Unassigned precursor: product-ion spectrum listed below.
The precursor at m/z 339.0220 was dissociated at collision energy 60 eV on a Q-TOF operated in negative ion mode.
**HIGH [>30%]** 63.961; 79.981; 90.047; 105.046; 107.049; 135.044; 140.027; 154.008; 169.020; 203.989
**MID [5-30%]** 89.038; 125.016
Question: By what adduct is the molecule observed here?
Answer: [M-H]-
Question: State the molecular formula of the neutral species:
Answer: C14H13ClN2O4S
Question: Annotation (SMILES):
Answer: Cc1cc(C(=O)O)ccc1S(=O)(=O)NCc1cc(Cl)ccn1
